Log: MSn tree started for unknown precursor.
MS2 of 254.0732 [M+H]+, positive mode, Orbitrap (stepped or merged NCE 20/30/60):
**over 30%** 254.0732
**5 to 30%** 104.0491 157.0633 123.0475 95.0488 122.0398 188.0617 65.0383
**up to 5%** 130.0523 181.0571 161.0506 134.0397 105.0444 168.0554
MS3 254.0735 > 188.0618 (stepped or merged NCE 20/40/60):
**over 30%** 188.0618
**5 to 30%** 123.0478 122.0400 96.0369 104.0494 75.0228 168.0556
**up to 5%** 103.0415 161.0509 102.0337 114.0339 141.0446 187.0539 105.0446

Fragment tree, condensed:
C11H10F2N3O2+ -(CH3FO2)-> C10H7FN3+
1. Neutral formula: C11H9F2N3O2
2. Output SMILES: O=C(O)c1cc2nc(C3CC3)cc(C(F)F)n2n1
